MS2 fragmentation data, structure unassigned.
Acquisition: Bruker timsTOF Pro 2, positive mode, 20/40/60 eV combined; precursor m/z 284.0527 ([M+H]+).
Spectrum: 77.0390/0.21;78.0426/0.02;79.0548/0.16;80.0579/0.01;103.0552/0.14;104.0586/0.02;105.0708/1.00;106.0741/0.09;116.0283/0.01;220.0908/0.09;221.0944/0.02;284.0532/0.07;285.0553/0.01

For [M+H]+ the neutral molecule weighs 284.0527 - 1.0073 = 283.0454.
My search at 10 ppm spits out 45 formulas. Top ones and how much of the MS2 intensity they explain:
C11H13N3O2S2 +1.8 ppm, 98%
C8H14FN3O3S2 -2.3 ppm, 98%
C8H11F2N3O4S +5.6 ppm, 98%
Fragment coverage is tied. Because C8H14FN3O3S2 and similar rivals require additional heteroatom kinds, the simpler C11H13N3O2S2 is chosen (+1.8 ppm; RDBE 7).
Working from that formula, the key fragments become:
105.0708 C8H9+, loss of C3H5N3O2S2
103.0552 C8H7+, loss of C3H7N3O2S2
79.0548 C6H7+, loss of C5H7N3O2S2
77.0390 C6H5+, loss of C5H9N3O2S2; phenyl
What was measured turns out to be Cc1nnc(NS(=O)(=O)CCc2ccccc2)s1, i.e. C11H13N3O2S2.
